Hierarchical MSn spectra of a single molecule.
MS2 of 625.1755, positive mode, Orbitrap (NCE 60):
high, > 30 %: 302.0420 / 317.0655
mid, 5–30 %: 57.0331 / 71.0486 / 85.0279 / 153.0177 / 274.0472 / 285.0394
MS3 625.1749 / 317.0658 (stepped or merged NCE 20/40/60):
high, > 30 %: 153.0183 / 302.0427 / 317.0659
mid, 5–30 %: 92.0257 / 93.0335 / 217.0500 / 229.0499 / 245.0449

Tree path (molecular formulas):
C28H33O16+, minus C12H20O9 gives C16H13O7+
1. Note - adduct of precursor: [M+H]+
2. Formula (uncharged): C28H32O16
3. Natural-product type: Shikimates and Phenylpropanoids > Flavonoids > Flavonols
4. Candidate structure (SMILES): COc1cc(-c2oc3cc(O)cc(O)c3c(=O)c2OC2OC(COC3OC(C)C(O)C(O)C3O)C(O)C(O)C2O)ccc1O
5. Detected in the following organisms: Calendula officinalis, Ginkgo biloba, Artemisia capillaris, Nitraria retusa and 43 more
